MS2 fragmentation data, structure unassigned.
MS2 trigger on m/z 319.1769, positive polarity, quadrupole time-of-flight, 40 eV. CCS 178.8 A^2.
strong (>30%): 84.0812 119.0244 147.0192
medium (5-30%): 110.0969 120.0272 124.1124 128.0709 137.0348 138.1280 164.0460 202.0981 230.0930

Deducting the [M+H]+ adduct from the precursor gives 319.1769 - 1.0073 = 318.1696 Da.
Mass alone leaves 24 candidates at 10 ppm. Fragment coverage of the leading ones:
C16H22N4O3 +1.4 ppm, 98%
C11H23ClN8O +4.0 ppm, 39%
C10H23N8O2P +4.6 ppm, 44%
C9H19FN10O2 +6.2 ppm, 44%
C12H18N10O +9.8 ppm, 67%
With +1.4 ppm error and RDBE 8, C16H22N4O3 fits the fragments better than the alternatives.
Fragment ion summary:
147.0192 C7H3N2O2+, loss of C9H20N2O
138.1280 C9H16N+, loss of C7H7N3O3
119.0244 C6H3N2O+, loss of C10H20N2O2
110.0969 C7H12N+, loss of C9H11N3O3
84.0812 C5H10N+, loss of C11H13N3O3; tetrahydropyridinium (piperidine type)
Assign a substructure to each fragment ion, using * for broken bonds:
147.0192 *C(=O)Nc1ccc(C(*)=O)nc1
119.0244 *c1ccc(C(N)=O)nc1
84.0812 *C1CCCN(*)C1
Thus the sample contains 5-{[3-(cyclopropylmethoxy)piperidine-1-carbonyl]amino}pyridine-2-carboxamide (C16H22N4O3), drawn as NC(=O)c1ccc(NC(=O)N2CCCC(OCC3CC3)C2)cn1.
